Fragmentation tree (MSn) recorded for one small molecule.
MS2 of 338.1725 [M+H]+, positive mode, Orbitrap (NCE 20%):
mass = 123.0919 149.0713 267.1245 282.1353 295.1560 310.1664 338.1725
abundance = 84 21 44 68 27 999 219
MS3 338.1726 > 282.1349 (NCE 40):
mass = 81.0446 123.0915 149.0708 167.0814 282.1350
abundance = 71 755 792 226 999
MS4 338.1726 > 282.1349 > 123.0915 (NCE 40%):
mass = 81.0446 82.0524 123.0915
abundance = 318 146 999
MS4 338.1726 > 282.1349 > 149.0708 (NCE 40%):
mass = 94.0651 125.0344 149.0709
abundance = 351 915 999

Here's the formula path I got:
C17H20N7O+ -(C2H4N2)-> C15H16N5O+ -(C8H5N3O)-> C7H11N2+
C17H20N7O+ -(C2H4N2)-> C15H16N5O+ -(C7H7N3)-> C8H9N2O+
{"formula": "C17H19N7O", "smiles": "c1(C(=O)Nc2cccc(-c3nnnn3CC)c2)cnc2n1CCCC2"}
